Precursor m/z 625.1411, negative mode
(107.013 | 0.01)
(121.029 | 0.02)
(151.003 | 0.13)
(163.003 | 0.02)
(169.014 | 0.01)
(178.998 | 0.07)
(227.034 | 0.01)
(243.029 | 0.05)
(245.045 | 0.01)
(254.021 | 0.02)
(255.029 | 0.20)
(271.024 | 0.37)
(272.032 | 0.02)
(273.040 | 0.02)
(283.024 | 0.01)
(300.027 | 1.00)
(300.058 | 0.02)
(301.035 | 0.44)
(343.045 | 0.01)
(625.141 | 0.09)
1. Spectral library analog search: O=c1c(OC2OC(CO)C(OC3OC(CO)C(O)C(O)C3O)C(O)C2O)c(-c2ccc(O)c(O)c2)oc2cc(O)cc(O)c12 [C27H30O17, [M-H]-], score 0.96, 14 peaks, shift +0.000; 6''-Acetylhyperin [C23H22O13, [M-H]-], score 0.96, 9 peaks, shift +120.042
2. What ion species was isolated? [M-H]-
3. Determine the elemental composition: C27H30O17
4. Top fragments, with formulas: 301.035 C15H9O7-, 300.027 C15H8O7-, 271.024 C14H7O6-, 255.029 C14H7O5-, 151.003 C7H3O4-
5. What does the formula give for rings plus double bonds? 13
6. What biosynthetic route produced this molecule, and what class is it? Shikimates and Phenylpropanoids > Flavonoids
7. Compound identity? Quercetin 3-gentiobioside
8. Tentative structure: O=c1c(OC2OC(COC3OC(CO)C(O)C(O)C3O)C(O)C(O)C2O)c(-c2ccc(O)c(O)c2)oc2cc(O)cc(O)c12
9. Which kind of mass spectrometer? Orbitrap ID-X
10. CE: NCE 20/45/60 merged
